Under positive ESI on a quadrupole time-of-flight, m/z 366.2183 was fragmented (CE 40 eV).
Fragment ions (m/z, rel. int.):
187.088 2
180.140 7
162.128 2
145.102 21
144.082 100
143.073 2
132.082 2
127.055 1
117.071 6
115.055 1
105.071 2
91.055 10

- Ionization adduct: [M+H]+
- Write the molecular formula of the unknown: C22H27N3O2
- Which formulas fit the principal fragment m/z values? 145.102 C11H13+; 144.082 C10H10N+; 91.055 C7H7+
- Class-specific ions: 91.055 = benzyl/tropylium
- Inferred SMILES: CC(CO)(CNC(=O)NCCc1c[nH]c2ccccc12)Cc1ccccc1
